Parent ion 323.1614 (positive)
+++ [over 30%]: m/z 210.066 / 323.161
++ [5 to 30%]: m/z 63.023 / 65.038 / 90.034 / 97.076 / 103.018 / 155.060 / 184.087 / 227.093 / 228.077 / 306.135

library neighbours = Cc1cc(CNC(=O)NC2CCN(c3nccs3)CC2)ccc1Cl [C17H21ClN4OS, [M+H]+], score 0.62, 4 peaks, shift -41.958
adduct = [M+H]+
candidate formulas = C17H18N6O (-0.3 ppm), C9H22N8O3S (+1.8 ppm), C16H22F4O2 (-4.6 ppm); 20 CHNOPSFCl formulas within 5 ppm
formula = C17H18N6O
fragments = 306.135 C17H16N5O+, 227.093 C12H11N4O+, 210.066 C12H8N3O+, 103.018 C7H3O+, 90.034 C6H4N+
smiles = Cc1cc(Nc2ccc(C(N)=O)cc2)nc(-n2nc(C)cc2C)n1
instrument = Orbitrap ID-X, MSn scans merged into one pseudo-MS2
collision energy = merged NCE 20/40/45/60
